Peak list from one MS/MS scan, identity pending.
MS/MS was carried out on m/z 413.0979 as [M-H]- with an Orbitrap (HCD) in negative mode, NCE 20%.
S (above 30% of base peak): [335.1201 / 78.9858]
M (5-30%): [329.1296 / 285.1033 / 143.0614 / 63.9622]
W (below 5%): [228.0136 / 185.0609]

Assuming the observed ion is [M-H]-, M is 413.0979 + 1.0073 = 414.1052 Da.
Accurate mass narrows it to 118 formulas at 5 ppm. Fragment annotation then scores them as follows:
C12H21F2N6O4PS +0.3 ppm, 100%
C21H19FN2O4S +0.5 ppm, 100%
C14H19FN8O2S2 -1.1 ppm, 100%
C17H24ClN4O2PS +1.4 ppm, 100%
C11H17F3N8O4S +1.5 ppm, 100%
Coverage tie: C21H19FN2O4S and C14H19FN8O2S2. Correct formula C21H19FN2O4S, mass error +0.5 ppm, RDBE 13.
Interpreting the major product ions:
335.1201 C20H16FN2O2-, loss of CH2O2S
285.1033 C19H13N2O-, loss of C2H5FO3S
78.9858 CH3O2S-, loss of C20H15FN2O2
63.9622 O2S-, loss of C21H18FN2O2
Product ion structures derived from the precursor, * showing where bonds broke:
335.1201 *N(CC(=O)Nc1ccc(Oc2ccccc2)cc1)c1ccccc1F
78.9858 *S(C)(=O)=O
Structure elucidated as CS(=O)(=O)N(CC(=O)Nc1ccc(Oc2ccccc2)cc1)c1ccccc1F; its formula is C21H19FN2O4S.
